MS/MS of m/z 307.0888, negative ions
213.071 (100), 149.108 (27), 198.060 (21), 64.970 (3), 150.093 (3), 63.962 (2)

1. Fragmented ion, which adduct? [M+Cl]-
2. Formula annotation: C12H20N2O3S
3. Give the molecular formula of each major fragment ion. 213.071 C9H13N2O2S-; 198.060 C9H12NO2S-; 64.970 HO2S-
4. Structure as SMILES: CC(O)CNS(=O)(=O)c1ccc(C(C)(C)C)nc1
5. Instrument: Orbitrap ID-X
6. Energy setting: NCE 60%
